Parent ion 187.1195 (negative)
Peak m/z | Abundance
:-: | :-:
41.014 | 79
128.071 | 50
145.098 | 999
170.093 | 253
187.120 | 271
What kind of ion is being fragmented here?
[M-H]-
Which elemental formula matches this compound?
C7H16N4O2
Double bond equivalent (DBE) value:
2
What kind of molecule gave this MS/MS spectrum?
Carboxylic acids and derivatives / Amino acids, peptides, and analogues
State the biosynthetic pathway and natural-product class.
Amino acids and Peptides / Small peptides
What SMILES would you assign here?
NC(N)=NCCCCC(N)C(=O)O
Name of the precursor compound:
L-Homoarginine
Instrument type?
Orbitrap ID-X
Collision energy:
stepped or merged NCE 20/30/60
